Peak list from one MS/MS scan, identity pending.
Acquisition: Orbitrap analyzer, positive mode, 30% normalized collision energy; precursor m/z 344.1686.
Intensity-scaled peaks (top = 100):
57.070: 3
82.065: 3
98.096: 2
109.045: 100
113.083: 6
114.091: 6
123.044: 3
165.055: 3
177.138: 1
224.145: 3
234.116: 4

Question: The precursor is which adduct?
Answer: [M+H]+
Question: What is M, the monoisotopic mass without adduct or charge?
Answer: 343.1617
Question: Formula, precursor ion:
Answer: C17H27FNO3S+
Question: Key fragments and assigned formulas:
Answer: 234.116 C10H20NO3S+; 114.091 C6H12NO+; 113.083 C6H11NO+; 109.045 C7H6F+
Question: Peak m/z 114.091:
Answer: C6H12NO+
Question: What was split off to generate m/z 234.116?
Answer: C7H7F
Question: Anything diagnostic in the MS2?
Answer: 109.045 = fluorobenzyl, 57.070 = butyl cation
Question: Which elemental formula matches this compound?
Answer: C17H26FNO3S
Question: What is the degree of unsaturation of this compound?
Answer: 5
Question: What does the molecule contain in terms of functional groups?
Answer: sulfonamide, benzene ring, piperidine, aryl fluoride
Question: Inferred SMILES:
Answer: S(=O)(=O)(CCCC)N1CCC(COCc2ccc(F)cc2)CC1
